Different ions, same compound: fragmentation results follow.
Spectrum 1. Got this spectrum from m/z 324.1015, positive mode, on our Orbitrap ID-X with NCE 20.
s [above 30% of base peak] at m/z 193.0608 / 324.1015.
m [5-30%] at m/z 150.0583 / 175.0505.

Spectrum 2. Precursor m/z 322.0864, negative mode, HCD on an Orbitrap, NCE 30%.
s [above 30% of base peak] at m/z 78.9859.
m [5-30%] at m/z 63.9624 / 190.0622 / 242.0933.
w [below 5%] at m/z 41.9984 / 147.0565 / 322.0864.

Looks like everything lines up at 323.0942 from 324.1015 as [M+H]+; 323.0937 from 322.0864 as [M-H]- neutral.
formula	C14H17N3O4S
fragments	from the [M-H]- precursor, 242.0933 C13H12N3O2-; 190.0622 C9H8N3O2-; 78.9859 CH3O2S-; 63.9624 O2S-
smiles	Cc1ccc(-c2cc(C(=O)N3CCC(S(C)(=O)=O)C3)n[nH]2)o1
